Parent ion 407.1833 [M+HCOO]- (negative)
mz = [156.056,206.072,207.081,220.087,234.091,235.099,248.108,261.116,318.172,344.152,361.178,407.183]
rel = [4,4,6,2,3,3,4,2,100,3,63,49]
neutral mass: 362.1855
formula: C20H22N6O
groups: nitrile, urea, benzene ring, pyridine, piperidine, imidazole
smiles: CCc1cc(N2CCC(NC(N)=O)CC2)n2c(nc3ccccc32)c1C#N
name: (1-{10-cyano-11-ethyl-1,8-diazatricyclo[7.4.0.0,2,7]trideca-2,4,6,8,10,12-hexaen-13-yl}piperidin-4-yl)urea
instrument: Bruker timsTOF Pro 2
collision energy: 20/40/60 eV combined
ccs: 199.3
